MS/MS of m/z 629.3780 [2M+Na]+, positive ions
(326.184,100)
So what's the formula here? C17H25N3O2. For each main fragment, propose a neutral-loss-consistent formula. 326.184 C17H25N3NaO2+. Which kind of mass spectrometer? Bruker timsTOF Pro 2. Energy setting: stepped 20/40/60 eV. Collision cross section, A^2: 262.4.
